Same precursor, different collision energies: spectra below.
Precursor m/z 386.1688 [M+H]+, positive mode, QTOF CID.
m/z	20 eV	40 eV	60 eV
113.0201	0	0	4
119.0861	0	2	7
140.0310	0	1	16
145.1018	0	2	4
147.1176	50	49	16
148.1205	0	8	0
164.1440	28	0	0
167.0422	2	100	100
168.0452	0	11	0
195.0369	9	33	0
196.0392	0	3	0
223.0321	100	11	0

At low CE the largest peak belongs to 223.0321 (C10H5F2N2O2+); by high CE, 167.0422 (C8H5F2N2+) is largest.
{"formula": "C21H21F2N3O2", "smiles": "Cc1cc(C)c(CCNC(=O)Cn2c(=O)cnc3cc(F)c(F)cc32)c(C)c1"}
